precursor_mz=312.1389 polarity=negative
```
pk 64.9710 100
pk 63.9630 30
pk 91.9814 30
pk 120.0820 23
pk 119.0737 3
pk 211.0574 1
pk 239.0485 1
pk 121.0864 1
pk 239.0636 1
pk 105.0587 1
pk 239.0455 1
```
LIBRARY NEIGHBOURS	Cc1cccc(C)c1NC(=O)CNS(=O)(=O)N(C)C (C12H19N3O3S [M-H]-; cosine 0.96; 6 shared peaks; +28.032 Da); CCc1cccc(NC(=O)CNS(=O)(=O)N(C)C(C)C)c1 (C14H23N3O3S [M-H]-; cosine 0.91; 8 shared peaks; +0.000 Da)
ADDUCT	[M-H]-
NEUTRAL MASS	313.1460
FORMULA	C14H23N3O3S
RDBE	5
GROUPS	amide, sulfonamide, benzene ring
SMILES	C(C)N(CC)S(=O)(=O)NCC(=O)Nc1cccc(CC)c1
INSTRUMENT	Bruker timsTOF Pro 2
COLLISION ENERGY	40 eV
CCS	179.8
